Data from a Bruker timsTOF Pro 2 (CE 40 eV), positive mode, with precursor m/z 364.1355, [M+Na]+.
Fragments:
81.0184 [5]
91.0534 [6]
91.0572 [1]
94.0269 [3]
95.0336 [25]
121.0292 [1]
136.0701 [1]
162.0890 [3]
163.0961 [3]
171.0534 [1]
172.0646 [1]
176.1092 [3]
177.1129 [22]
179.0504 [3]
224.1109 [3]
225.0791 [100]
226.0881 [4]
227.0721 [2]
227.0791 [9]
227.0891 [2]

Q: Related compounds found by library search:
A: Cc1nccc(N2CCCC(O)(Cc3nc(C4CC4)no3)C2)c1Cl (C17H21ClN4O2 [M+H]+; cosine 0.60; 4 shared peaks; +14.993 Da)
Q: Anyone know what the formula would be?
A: C17H24FNO3S
Q: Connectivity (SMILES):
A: C1CCCC(CNC(=O)CS(=O)Cc2cc(F)ccc2OC)C1
